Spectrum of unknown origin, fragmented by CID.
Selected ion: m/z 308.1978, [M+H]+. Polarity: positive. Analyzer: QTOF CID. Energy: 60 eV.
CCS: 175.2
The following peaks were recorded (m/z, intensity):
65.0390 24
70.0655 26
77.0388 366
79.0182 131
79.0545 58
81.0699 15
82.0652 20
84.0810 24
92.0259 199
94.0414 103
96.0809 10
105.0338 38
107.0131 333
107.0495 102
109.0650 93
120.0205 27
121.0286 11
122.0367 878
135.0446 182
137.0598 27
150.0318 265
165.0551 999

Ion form [M+H]+; neutral M computed as 308.1978 - 1.0073 = 307.1905.
A 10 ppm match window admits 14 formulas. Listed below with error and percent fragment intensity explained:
C9H25N9OS +0.8 ppm, 70%
C16H25N3O3 +3.0 ppm, 100%
C14H22FN7 -5.0 ppm, 63%
C11H26ClN7O +5.8 ppm, 79%
Taking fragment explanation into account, C16H25N3O3 ranks highest (+3.0 ppm; RDBE 6).
Fragment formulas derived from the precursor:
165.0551 C9H9O3+, loss of C7H17N3
135.0446 C8H7O2+, loss of C8H19N3O; methylenedioxybenzyl or methoxybenzoyl
109.0650 C7H9O+, loss of C9H17N3O2
107.0495 C7H7O+, loss of C9H19N3O2
77.0388 C6H5+, loss of C10H21N3O3; phenyl
Fragment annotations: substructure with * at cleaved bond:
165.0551 *C(=O)c1ccc(OC)cc1OC
135.0446 *c1ccc(OC)cc1OC
Identified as N-[(1,4-dimethylpiperazin-2-yl)methyl]-2,4-dimethoxybenzamide (C16H25N3O3); SMILES: COc1ccc(C(=O)NCC2CN(C)CCN2C)c(OC)c1
